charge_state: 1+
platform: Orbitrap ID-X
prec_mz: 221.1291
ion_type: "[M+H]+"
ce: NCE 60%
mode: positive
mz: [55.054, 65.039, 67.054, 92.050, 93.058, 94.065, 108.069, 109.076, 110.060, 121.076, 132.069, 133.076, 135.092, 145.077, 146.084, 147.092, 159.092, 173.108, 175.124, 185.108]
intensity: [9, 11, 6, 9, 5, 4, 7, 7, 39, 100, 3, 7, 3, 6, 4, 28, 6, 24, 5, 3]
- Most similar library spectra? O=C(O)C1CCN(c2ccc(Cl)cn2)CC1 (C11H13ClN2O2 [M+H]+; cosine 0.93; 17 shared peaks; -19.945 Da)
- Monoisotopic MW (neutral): 220.1212
- Possible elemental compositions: C9H17FN2O3 (-2.3 ppm), C12H16N2O2 (+2.9 ppm), C10H21O3P (-4.6 ppm)
- Elemental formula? C12H16N2O2
- Major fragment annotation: 173.108 C11H13N2+, 147.092 C9H11N2+, 121.076 C7H9N2+, 110.060 C6H8NO+, 109.076 C6H9N2+, 92.050 C6H6N+, 65.039 C5H5+, 55.054 C4H7+
- Annotated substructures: carboxylic acid, pyridine, piperidine
- Tentative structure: Cc1ccc(N2CCC(C(=O)O)CC2)nc1
- What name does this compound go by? 1-(5-methylpyridin-2-yl)piperidine-4-carboxylic acid
